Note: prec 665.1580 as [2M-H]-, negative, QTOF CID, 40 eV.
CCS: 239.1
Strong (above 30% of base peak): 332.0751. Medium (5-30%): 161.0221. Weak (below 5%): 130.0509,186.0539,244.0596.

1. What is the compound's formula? C14H14F3NO5
2. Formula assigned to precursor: C28H27F6N2O10-
3. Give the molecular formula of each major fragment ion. 332.0751 C14H13F3NO5-; 244.0596 C11H9F3NO2-; 161.0221 C7H4F3O-
4. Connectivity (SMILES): O=C(O)C1CN(C(=O)COc2ccc(C(F)(F)F)cc2)CCO1
5. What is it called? 4-{2-[4-(trifluoromethyl)phenoxy]acetyl}morpholine-2-carboxylic acid
